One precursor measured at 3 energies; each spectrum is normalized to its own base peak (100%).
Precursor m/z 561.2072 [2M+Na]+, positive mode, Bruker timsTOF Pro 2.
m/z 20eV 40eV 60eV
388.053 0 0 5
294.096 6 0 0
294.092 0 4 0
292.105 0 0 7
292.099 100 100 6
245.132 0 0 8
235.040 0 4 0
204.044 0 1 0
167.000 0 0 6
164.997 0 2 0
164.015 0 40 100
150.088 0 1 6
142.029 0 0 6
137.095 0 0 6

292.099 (C13H19NNaO3S+) rules the low-energy spectrum, and 164.015 (C6H7NNaOS+) rules the high-energy one.
Question: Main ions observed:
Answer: 292.099 C13H19NNaO3S+; 164.015 C6H7NNaOS+
Question: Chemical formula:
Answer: C13H19NO3S
Question: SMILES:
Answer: Cc1ccsc1C(=O)NC(C)(C)C(C)(C)C(=O)O
